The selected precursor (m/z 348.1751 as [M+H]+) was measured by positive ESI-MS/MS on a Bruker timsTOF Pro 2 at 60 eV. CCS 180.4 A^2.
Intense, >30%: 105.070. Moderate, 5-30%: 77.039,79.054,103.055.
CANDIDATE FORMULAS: C13H28F3N3S2 (+0.4 ppm), C17H30ClNO2S (-2.2 ppm), C18H25N3O2S (+3.1 ppm), C20H23F2NO2 (-5.4 ppm), C11H22FN9OS (+7.5 ppm); 48 CHNOPSFCl formulas within 10 ppm
FORMULA: C18H25N3O2S
FRAGMENTS: 105.070 C8H9+, 103.055 C8H7+, 79.054 C6H7+, 77.039 C6H5+
SMILES: O=S(=O)(c1c(C)nn(Cc2ccccc2C)c1C)N(CC)C1CC1
NAME: N-cyclopropyl-N-ethyl-3,5-dimethyl-1-[(2-methylphenyl)methyl]-1H-pyrazole-4-sulfonamide
